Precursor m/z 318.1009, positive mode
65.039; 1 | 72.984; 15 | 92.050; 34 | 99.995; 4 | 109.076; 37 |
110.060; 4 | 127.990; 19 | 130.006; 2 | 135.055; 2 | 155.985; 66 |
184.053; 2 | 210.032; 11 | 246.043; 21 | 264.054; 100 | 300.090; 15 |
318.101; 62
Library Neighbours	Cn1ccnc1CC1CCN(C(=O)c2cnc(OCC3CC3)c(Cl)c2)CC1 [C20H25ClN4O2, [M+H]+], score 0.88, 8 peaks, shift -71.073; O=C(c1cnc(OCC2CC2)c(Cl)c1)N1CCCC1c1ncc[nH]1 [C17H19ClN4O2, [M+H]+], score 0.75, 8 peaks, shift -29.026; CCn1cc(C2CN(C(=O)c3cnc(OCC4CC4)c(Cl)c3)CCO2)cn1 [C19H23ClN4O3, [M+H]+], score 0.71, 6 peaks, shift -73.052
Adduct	[M+H]+
Neutral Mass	317.0931
Formula	C16H16ClN3O2
Groups	amide; pyridine; aryl chloride
Smiles	Cc1ccnc(NC(=O)c2cnc(OCC3CC3)c(Cl)c2)c1
Instrument	Bruker timsTOF Pro 2
Collision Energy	stepped 20/40/60 eV
Ccs	181.1
